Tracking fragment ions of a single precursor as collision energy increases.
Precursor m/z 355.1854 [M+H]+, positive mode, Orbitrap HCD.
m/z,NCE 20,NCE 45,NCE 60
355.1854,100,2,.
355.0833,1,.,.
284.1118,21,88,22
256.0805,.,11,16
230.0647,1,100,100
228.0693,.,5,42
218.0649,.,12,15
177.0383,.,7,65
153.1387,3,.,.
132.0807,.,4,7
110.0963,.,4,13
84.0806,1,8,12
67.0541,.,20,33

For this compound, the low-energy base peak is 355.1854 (C16H22F3N6+) and the high-energy base peak is 230.0647 (C8H7F3N5+).
1. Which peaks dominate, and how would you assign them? 284.1118 C12H13F3N5+, 256.0805 C10H9F3N5+, 230.0647 C8H7F3N5+, 218.0649 C7H7F3N5+, 110.0963 C7H12N+, 84.0806 C5H10N+, 67.0541 C5H7+
2. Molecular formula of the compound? C16H21F3N6
3. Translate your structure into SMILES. Cc1cc(N2CCCC(N3CCCC3)C2)n2nc(C(F)(F)F)nc2n1
